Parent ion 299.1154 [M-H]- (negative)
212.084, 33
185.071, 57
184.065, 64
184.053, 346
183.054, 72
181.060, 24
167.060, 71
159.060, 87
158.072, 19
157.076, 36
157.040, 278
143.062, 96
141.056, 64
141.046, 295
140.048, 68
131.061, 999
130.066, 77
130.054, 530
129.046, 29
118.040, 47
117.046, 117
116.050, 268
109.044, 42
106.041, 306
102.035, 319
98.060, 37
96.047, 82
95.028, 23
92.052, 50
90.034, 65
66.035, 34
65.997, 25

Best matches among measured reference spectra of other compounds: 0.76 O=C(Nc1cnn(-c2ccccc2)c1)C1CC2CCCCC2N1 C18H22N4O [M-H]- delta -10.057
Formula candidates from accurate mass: C15H16N4O3 (+1.5 ppm), C12H23ClF2N2S (-3.9 ppm), C10H17ClN8O (+4.3 ppm), C7H21ClN8OS (-6.9 ppm); 36 CHNOPSFCl formulas within 10 ppm
Deduce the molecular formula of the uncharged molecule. C15H16N4O3
What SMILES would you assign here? O=C(O)C1CCC(C(=O)Nc2cnn(-c3ccccc3)c2)N1
What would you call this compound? (2S,5R)-5-[(1-phenyl-1H-pyrazol-4-yl)carbamoyl]pyrrolidine-2-carboxylic acid
Instrument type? Bruker timsTOF Pro 2
Which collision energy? 60 eV
Collision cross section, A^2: 174.9
